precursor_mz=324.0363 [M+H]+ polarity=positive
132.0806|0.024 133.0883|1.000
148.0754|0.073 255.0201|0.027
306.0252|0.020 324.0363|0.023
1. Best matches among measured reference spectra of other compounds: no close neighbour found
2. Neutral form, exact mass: 323.0286
3. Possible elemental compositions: C7H19ClN3O3PS2 (-1.2 ppm), C14H13NO4S2 (+1.3 ppm), C17H10ClN3S (+1.9 ppm), C7H8ClF2N9S (+3.2 ppm), C15H12ClFNO2P (+3.7 ppm); 42 CHNOPSFCl formulas within 5 ppm
4. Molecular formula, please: C14H13NO4S2
5. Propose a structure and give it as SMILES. O=C(O)c1sccc1S(=O)(=O)N1CCCc2ccccc21
6. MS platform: Orbitrap ID-X
7. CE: NCE 20%
